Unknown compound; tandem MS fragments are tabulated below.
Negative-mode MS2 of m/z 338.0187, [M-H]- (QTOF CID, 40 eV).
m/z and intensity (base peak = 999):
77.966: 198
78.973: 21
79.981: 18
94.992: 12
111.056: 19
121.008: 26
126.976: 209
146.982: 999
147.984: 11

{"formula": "C11H12ClF2N3O3S", "smiles": "NS(=O)(=O)N1CCN(C(=O)c2cc(F)c(Cl)cc2F)CC1"}
